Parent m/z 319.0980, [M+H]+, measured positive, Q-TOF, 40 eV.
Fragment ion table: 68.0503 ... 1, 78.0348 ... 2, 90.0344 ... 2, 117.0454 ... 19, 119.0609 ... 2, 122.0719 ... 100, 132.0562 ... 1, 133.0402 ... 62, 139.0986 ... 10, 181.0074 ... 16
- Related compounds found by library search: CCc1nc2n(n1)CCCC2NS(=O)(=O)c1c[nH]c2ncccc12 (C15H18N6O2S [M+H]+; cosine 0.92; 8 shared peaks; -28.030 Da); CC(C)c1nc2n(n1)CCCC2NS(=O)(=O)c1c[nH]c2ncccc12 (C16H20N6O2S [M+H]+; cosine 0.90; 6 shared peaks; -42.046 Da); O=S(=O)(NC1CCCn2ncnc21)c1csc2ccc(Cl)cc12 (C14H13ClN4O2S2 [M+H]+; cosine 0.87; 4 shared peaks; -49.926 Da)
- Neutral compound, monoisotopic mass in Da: 318.0899
- Identify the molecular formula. C13H14N6O2S
- Which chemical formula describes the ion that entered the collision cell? C13H15N6O2S+
- Which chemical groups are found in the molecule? sulfonamide, pyridine
- Structure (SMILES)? O=S(=O)(NC1CCCn2ncnc21)c1c[nH]c2ncccc12
